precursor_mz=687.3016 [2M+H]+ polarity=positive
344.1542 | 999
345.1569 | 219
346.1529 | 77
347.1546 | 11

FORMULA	C17H21N5OS
INSTRUMENT	Bruker timsTOF Pro 2
COLLISION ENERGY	20 eV
CCS	255.9
